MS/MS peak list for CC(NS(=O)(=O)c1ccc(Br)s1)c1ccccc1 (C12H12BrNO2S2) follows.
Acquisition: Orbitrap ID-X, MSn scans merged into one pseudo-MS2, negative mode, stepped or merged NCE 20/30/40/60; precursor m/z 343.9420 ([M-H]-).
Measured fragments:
63.9621, 4% = O2S-;
78.9187, 20% = Br-;
79.9726, 5% = C4S-;
80.9803, 100% = C4HS-;
94.9835, 4%;
118.0657, 6% = C8H8N-;
160.9066, 6% = C4H2BrS-;
264.0153, 29% = C12H10NO2S2-;
343.9410, 33% = C12H11BrNO2S2-
